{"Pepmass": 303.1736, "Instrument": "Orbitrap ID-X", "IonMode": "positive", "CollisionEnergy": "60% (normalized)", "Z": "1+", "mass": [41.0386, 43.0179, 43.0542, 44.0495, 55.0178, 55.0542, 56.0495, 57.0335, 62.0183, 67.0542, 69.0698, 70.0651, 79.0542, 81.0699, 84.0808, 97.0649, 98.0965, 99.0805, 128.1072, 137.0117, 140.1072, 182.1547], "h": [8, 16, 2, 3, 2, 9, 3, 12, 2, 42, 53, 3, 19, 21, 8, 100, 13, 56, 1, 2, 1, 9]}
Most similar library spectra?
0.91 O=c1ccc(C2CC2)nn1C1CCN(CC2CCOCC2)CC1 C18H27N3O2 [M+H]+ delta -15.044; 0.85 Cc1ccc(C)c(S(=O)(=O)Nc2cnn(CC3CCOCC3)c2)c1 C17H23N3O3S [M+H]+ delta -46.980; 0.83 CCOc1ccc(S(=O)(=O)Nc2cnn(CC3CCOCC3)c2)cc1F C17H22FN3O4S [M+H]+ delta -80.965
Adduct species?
[M+H]+
What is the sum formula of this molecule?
C14H26N2O3S
Identify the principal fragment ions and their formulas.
99.0805 C6H11O+; 97.0649 C6H9O+; 69.0698 C5H9+
Deduced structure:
C1(S(=O)(=O)NC2CCN(CC3CCOCC3)CC2)CC1
Name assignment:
N-{1-[(oxan-4-yl)methyl]piperidin-4-yl}cyclopropanesulfonamide
